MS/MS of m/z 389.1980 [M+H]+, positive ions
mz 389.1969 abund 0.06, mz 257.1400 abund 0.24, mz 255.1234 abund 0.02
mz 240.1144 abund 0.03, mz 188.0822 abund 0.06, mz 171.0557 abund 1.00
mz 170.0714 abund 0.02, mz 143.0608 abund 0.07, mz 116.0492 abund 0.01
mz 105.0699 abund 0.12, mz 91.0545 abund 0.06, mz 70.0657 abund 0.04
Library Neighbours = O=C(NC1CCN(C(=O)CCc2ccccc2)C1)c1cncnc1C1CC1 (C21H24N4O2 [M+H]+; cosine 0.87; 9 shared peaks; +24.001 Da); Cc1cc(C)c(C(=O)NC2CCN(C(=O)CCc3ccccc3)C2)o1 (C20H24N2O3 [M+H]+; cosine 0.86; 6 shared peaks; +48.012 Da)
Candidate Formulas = C23H24N4O2 (+2.1 ppm), C20H25F5N2 (-7.9 ppm), C16H29N4O5P (+8.2 ppm), C23H29FO2S (+9.0 ppm); 88 CHNOPSFCl formulas within 10 ppm
Formula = C23H24N4O2
Smiles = O=C(NC1CCN(C(=O)CCc2ccccc2)C1)c1ccc(-n2ccnc2)cc1
Instrument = Bruker timsTOF Pro 2
Collision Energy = 40 eV
Ccs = 197.4
